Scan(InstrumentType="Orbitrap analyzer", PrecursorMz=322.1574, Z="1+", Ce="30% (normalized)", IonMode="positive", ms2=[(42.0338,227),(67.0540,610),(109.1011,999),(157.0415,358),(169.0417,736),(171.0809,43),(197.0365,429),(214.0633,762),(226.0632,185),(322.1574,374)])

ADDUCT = [M+H]+
CANDIDATE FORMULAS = C13H21F2N3O4 (+0.3 ppm), C14H25FNO4P (-1.2 ppm), C18H24ClNO2 (+1.8 ppm), C13H25Cl2N5 (+4.4 ppm); 16 CHNOPSFCl formulas within 5 ppm
FORMULA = C18H24ClNO2
FRAGMENTS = 214.0633 C10H13ClNO2+; 197.0365 C10H10ClO2+; 169.0417 C9H10ClO+; 109.1011 C8H13+; 67.0540 C5H7+
SMILES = Cc1cc(OCC(=O)NCCC2=CCCCC2)cc(C)c1Cl
